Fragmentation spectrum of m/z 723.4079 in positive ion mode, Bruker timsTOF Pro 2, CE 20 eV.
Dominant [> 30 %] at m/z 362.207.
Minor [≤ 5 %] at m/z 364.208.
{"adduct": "[2M+H]+", "formula": "C19H27N3O4", "fragments": "362.207 C19H28N3O4+"}
